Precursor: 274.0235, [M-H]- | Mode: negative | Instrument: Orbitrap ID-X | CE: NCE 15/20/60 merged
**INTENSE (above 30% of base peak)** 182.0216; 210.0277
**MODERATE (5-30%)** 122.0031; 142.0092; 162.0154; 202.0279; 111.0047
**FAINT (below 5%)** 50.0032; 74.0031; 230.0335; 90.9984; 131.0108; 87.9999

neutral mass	275.0318
precursor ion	C10H4F4N3O2-
fragments	210.0277 C9H3F3N3-
formula	C10H5F4N3O2
rdbe	8
groups	carboxylic acid, benzene ring, trifluoromethyl, aryl fluoride
smiles	c1(C(=O)O)nnn(-c2ccccc2F)c1C(F)(F)F
